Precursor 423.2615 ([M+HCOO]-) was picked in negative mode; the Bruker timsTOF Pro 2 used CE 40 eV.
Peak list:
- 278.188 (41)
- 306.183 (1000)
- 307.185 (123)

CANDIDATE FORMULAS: C20H34N4O3 (+0.5 ppm), C14H35N8O2P (+3.3 ppm), C16H30N10O (+7.6 ppm); 20 CHNOPSFCl formulas within 10 ppm
FORMULA: C20H34N4O3
FRAGMENTS: 306.183 C16H24N3O3-; 278.188 C15H24N3O2-
GROUPS: amide, urea, pyrrolidine
SMILES: CC1CC1C(=O)NCC1CCC(CNC(=O)CNC(=O)N2CCCC2)CC1
